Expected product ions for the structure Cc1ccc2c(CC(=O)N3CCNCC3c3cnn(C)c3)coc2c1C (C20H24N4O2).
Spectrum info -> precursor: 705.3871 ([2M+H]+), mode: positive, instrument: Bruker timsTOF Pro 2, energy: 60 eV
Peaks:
- high (over 30%): 230.119 [C14H16NO2+]
- mid (5 to 30%): 160.078	160.085 [C9H10N3+]	187.078	231.127
- low (up to 5%): 122.073 [C6H8N3+]	124.088 [C6H10N3+]	193.108 [C9H13N4O+]
Ion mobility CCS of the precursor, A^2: 260.4
